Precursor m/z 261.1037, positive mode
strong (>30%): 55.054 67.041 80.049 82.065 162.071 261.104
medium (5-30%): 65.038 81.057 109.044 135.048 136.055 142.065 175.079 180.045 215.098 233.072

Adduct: [M+H]+
Candidate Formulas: C14H13FN2O2 (+1.2 ppm), C16H17ClO (-1.4 ppm), C6H17FN4O4S (+3.7 ppm); 11 CHNOPSFCl formulas within 5 ppm
Formula: C14H13FN2O2
Fragments: 233.072 C12H10FN2O2+; 215.098 C13H12FN2+; 109.044 C7H6F+
Rdbe: 9
Smiles: Cc1cc(F)c(C(=O)O)cc1-n1cnc(C2CC2)c1
Instrument: Orbitrap ID-X
Collision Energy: NCE 60%
